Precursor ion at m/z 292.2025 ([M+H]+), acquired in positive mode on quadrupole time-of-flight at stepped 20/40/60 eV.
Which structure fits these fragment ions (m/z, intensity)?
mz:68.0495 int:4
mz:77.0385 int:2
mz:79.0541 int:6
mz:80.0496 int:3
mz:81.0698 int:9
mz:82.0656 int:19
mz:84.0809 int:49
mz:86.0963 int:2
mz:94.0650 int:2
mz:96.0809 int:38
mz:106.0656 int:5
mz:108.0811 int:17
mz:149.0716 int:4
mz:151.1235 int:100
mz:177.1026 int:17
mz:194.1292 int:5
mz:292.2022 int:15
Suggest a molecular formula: C16H25N3O2
What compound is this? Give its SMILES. O=C(NC1CCC(O)CC1)N1CCC(n2cccc2)CC1
Which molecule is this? N-(4-hydroxycyclohexyl)-4-(1H-pyrrol-1-yl)piperidine-1-carboxamide
